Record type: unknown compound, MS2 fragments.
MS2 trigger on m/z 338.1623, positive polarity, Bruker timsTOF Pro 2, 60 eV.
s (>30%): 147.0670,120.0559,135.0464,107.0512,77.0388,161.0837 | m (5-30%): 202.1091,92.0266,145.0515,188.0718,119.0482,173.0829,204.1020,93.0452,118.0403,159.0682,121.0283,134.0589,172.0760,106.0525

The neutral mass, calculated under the [M+H]+ assumption, is 338.1623 - 1.0073 = 337.1550 Da.
Against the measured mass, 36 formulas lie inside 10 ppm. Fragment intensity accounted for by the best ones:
C15H20FN5O3 0.0 ppm, 100%
C18H19N5O2 +3.4 ppm, 100%
C13H20ClN9 +5.9 ppm, 88%
C15H23N5O2S -6.6 ppm, 100%
Coverage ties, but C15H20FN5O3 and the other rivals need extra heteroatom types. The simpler C18H19N5O2 is right (+3.4 ppm; RDBE 12).
Annotated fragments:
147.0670 C7H7N4+, loss of C11H13NO2
135.0464 C8H7O2+, loss of C10H13N5; methylenedioxybenzyl or methoxybenzoyl
120.0559 C6H6N3+, loss of C12H14N2O2
107.0512 C7H7O+, loss of C11H13N5O
77.0388 C6H5+, loss of C12H15N5O2; phenyl
Confirmed: COc1cccc(C(=O)N2CCN(c3ccc4nccn4n3)CC2)c1 (C18H19N5O2).
